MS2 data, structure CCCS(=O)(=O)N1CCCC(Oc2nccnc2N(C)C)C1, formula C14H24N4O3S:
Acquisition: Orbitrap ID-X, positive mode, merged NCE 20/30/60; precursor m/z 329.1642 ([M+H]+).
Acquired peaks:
HIGH (30-100%): 84.080 [C5H10N+], 136.042 [C4H10NO2S+], 140.082 [C6H10N3O+], 190.089 [C8H16NO2S+], 329.164 [C14H25N4O3S+]. MID (5-30%): 43.054 [C3H7+], 56.049 [C3H6N+], 125.058 [C5H7N3O+], 148.042 [C5H10NO2S+], 153.089 [C7H11N3O+]. LOW (0-5%): 41.038 [C3H5+], 55.054 [C4H7+], 70.065 [C4H8N+], 82.065 [C5H8N+], 83.073 [C5H9N+], 126.128.
